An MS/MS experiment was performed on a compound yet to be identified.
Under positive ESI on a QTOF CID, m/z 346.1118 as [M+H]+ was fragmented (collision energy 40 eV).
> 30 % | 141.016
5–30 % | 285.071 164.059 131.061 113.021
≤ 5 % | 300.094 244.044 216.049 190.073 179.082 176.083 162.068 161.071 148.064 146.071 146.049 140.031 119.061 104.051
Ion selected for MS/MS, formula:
C16H14F2N5O2+
Annotated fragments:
141.016 C7H3F2O+, 113.021 C6H3F2+
Which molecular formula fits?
C16H13F2N5O2
Identify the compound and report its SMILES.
COc1ccc(NC(=O)c2ccc(F)cc2F)cc1-n1nnnc1C
Best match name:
2,4-difluoro-N-[4-methoxy-3-(5-methyl-1H-1,2,3,4-tetrazol-1-yl)phenyl]benzamide
